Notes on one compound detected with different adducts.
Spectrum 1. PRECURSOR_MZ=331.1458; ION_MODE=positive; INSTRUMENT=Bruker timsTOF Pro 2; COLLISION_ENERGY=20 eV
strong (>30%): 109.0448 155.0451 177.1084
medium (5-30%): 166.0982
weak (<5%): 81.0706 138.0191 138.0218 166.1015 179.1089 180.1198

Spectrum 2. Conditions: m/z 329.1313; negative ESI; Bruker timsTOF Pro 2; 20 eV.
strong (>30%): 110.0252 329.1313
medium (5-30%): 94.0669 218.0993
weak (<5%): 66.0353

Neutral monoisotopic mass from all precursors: 330.1385 from 331.1458 as [M+H]+, 330.1386 from 329.1313 as [M-H]-.
What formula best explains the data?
C18H19FN2O3
What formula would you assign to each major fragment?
from the [M+H]+ precursor, 177.1084 C12H14F+; 155.0451 C6H7N2O3+; 109.0448 C7H6F+; 81.0706 C6H9+
Translate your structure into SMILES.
NC(=O)c1ccc(C(=O)NC(c2ccc(F)cc2)C2CCCC2)o1
Structure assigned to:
N2-[cyclopentyl(4-fluorophenyl)methyl]furan-2,5-dicarboxamide
